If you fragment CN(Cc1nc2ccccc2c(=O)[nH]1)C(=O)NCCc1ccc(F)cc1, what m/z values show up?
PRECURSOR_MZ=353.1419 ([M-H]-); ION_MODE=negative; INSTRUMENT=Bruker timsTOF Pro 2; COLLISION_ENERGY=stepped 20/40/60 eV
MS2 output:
145.041|11; 158.049|5; 188.083|100
